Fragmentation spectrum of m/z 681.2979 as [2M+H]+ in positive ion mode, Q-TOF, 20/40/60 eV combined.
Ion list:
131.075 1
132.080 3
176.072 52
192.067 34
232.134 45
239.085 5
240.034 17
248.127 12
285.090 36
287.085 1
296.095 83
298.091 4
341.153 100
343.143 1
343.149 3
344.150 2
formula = C16H24N2O4S
smiles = CN(C)S(=O)(=O)c1ccc2c(c1)CCN2CC(=O)OC(C)(C)C
